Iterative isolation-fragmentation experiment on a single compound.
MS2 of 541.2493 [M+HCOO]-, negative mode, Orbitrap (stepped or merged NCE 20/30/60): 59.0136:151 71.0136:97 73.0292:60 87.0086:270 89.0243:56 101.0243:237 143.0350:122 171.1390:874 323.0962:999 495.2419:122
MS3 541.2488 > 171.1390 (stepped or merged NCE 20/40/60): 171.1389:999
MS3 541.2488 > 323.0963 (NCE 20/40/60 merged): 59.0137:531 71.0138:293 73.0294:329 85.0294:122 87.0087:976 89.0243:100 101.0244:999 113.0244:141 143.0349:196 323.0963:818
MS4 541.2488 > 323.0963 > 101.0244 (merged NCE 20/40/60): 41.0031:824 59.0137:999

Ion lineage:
C23H41O14- -(C13H22O12)-> C10H19O2-
C23H41O14- -(C11H22O4)-> C12H19O10- -(C8H14O7)-> C4H5O3-
Elemental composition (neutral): C22H40O12. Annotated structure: CC(C)CCCCCCC(=O)OCC1OC(OC2OC(CO)C(O)C(O)C2O)C(O)C(O)C1O.
